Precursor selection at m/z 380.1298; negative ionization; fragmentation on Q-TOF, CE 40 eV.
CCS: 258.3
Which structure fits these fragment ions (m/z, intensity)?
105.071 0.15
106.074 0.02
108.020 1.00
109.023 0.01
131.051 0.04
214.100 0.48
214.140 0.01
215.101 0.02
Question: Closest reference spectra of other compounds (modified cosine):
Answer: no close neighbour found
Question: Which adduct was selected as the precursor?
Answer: [M+HCOO]-
Question: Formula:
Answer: C16H21N3O3S
Question: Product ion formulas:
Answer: 214.100 C12H12N3O-, 131.051 C9H7O-, 108.020 C4H2N3O-, 105.071 C8H9-
Question: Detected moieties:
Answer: amide, sulfone, benzene ring, pyrazole
Question: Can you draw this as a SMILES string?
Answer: CCS(=O)(=O)CCn1cc(NC(=O)Cc2ccccc2C)cn1
Question: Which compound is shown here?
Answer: N-{1-[2-(ethanesulfonyl)ethyl]-1H-pyrazol-4-yl}-2-(2-methylphenyl)acetamide
